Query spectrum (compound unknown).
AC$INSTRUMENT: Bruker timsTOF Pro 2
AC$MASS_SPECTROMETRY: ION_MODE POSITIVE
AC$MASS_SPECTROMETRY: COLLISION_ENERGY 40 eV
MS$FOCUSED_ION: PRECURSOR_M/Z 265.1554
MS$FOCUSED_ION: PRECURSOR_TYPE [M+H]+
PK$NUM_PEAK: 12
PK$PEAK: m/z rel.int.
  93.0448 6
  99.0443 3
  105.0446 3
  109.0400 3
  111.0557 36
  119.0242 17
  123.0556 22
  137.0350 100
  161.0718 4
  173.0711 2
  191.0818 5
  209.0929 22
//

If [M+H]+ is correct, the neutral compound is 265.1554 - 1.0073 = 264.1481 Da.
Formula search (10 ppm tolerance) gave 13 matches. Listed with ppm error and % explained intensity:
C7H20N8OS +0.2 ppm, 26%
C14H20N2O3 +2.8 ppm, 98%
C9H21ClN6O +6.0 ppm, 47%
C7H17FN8O2 +8.6 ppm, 24%
The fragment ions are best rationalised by C14H20N2O3 (delta +2.8 ppm, RDBE 6).
Peak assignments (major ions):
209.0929 C10H13N2O3+, loss of butene (C4H8)
191.0818 C10H11N2O2+, loss of C4H10O
137.0350 C6H5N2O2+, loss of C8H16O
123.0556 C6H7N2O+, loss of C8H14O2
119.0242 C6H3N2O+, loss of C8H18O2
111.0557 C5H7N2O+, loss of C9H14O2
93.0448 C5H5N2+, loss of C9H16O3
Result: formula C14H20N2O3, SMILES CC(C)COc1ccc(NC(=O)C2CCOC2)cn1
